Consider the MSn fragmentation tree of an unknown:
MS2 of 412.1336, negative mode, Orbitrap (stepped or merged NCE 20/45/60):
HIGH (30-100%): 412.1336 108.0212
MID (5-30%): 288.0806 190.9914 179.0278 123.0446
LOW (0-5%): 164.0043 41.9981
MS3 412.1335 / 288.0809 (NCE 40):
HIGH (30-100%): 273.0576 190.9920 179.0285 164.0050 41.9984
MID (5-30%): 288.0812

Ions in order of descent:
C21H22N3O4S-, minus C7H8O2 gives C14H14N3O2S-
Which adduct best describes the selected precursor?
[M-H]-
Suggest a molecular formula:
C21H23N3O4S
Structure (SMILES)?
COc1ccc(OC2CCN(C(=O)Nc3nc4c(OC)cccc4s3)CC2)cc1
